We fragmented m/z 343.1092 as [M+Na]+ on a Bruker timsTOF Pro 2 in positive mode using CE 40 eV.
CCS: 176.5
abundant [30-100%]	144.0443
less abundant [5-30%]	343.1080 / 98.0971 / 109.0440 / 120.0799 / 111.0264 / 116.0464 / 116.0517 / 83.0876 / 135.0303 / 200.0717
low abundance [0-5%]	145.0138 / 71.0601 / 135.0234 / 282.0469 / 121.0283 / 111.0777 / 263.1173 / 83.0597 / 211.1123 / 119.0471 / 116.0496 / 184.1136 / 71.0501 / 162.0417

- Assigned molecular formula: C16H20N2O3S
- Structure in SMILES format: CN(C(=O)c1cccc2cc[nH]c12)C1CCCC1S(C)(=O)=O
- Name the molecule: N-(2-methanesulfonylcyclopentyl)-N-methyl-1H-indole-7-carboxamide
